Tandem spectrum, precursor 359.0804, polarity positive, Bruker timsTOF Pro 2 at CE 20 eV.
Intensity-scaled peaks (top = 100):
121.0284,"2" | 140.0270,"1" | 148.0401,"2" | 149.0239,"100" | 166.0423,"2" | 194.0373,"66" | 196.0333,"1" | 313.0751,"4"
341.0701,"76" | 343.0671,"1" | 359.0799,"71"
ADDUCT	[M+H]+
NEUTRAL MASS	358.0720
FORMULA	C18H15ClN2O4
RDBE	12
SMILES	O=C(O)c1cccc(C(=O)NC2CCN(c3cccc(Cl)c3)C2=O)c1
